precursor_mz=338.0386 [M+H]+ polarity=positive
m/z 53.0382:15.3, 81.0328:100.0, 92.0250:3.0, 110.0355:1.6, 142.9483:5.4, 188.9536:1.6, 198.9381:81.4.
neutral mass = 337.0314
formula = C15H16BrNO3
fragments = 198.9381 C7H4BrO2+, 81.0328 C5H5O+, 53.0382 C4H5+
smiles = C(=O)(NCc1ccco1)c1ccc(OC(C)C)c(Br)c1
instrument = Orbitrap ID-X
collision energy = 60% (normalized)
